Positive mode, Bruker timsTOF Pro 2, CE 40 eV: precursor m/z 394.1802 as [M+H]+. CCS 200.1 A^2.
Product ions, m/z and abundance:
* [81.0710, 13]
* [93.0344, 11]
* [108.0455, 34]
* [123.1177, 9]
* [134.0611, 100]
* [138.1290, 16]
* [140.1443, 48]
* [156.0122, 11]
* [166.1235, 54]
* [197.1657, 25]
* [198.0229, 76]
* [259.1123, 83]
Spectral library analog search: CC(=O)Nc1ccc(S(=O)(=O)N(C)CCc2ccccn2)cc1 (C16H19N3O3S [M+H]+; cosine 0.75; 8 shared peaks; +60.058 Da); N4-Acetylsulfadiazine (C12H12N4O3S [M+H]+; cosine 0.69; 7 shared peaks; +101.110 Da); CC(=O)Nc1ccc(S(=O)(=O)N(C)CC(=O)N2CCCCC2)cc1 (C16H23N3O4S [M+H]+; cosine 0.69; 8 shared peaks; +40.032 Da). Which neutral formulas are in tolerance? C18H25FN5O2P (-0.2 ppm), C19H27N3O4S (+1.8 ppm), C20H20FN7O (+4.0 ppm), C13H30Cl2FN5O3 (+5.0 ppm), C10H26F2N7O5P (+7.2 ppm); 89 CHNOPSFCl formulas within 10 ppm. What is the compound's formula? C19H27N3O4S. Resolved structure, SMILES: CC(=O)Nc1ccc(S(=O)(=O)NCC(=O)N2CCC3CCCCC3C2)cc1. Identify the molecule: N-(4-{[2-(decahydroisoquinolin-2-yl)-2-oxoethyl]sulfamoyl}phenyl)acetamide.
